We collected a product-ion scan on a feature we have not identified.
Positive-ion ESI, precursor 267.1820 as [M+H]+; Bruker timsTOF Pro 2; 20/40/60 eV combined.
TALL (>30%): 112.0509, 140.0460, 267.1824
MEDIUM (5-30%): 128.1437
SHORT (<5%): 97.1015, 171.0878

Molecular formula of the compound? C13H22N4O2. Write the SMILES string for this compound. C1CCCCC1CN(C)C(=O)Cn1cnn(C)c1=O.
